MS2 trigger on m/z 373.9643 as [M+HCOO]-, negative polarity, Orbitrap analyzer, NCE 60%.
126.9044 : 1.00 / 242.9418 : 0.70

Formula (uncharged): C10H8IN3O2. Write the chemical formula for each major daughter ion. 126.9044 I-. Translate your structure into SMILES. Nc1nc(Oc2ccc(I)cc2)cc(=O)[nH]1. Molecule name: 2-amino-6-(4-iodophenoxy)-4-pyrimidinol.
